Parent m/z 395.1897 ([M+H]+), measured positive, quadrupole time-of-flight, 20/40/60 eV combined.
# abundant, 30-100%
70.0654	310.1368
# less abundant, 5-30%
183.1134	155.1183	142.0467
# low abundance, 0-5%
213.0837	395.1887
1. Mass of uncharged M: 394.1816
2. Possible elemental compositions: C21H28ClFN2O2 (+0.2 ppm), C19H24F2N4O3 (+2.0 ppm), C15H31N4O4PS (+5.2 ppm), C14H22F4N8O (-7.2 ppm); 95 CHNOPSFCl formulas within 10 ppm
3. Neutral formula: C19H24F2N4O3
4. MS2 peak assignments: 310.1368 C15H18F2N3O2+, 183.1134 C9H15N2O2+, 70.0654 C4H8N+
5. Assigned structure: CC(C)NC(=O)N1CCCC1C(=O)NC1CCN(c2c(F)cccc2F)C1=O
